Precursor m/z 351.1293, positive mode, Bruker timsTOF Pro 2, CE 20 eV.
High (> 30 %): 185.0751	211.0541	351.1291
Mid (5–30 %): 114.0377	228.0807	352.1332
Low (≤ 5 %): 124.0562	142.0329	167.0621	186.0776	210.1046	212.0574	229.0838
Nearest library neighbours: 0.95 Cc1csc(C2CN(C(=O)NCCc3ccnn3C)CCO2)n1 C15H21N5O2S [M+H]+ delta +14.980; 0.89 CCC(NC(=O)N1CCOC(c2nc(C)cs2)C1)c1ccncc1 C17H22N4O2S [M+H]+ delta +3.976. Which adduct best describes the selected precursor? [M+H]+. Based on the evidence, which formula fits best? C16H19FN4O2S. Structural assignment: Cc1csc(C2CN(C(=O)NC(C)c3cncc(F)c3)CCO2)n1.
